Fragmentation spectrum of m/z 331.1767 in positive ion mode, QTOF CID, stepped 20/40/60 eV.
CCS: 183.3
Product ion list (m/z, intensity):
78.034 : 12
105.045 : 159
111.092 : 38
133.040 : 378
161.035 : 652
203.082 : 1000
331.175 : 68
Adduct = [M+H]+
Neutral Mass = 330.1692
Formula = C17H22N4O3
Groups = amide, benzene ring, imidazole
Smiles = c12ccc(C(=O)NC3CCC(C(N)=O)C3)cc1n(C(C)C)c(=O)[nH]2
